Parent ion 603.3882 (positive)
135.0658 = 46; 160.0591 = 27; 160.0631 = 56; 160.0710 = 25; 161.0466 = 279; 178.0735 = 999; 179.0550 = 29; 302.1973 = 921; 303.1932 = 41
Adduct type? [2M+H]+. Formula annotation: C16H23N5O. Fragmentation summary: 302.1973 C16H24N5O+, 178.0735 C7H8N5O+, 161.0466 C7H5N4O+. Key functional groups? amide, pyrimidine, long alkyl chain. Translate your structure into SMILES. Cc1ccnc2nc(C(=O)NCC3CCCCCCC3)nn12. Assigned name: N-(cyclooctylmethyl)-7-methyl-[1,2,4]triazolo[1,5-a]pyrimidine-2-carboxamide. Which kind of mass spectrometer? Bruker timsTOF Pro 2. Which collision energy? 60 eV. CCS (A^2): 251.0.
